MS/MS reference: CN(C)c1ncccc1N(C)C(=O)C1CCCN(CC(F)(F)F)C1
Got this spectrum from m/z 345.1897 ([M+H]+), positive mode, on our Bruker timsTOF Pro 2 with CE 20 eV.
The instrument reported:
strong (>30%): 152.1188 166.0842 [C7H11F3N+] 345.1901 [C16H24F3N4O+]
medium (5-30%): 194.0792 [C8H11F3NO+]
weak (<5%): 327.1797 [C16H22F3N4+]
CCS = 177.1
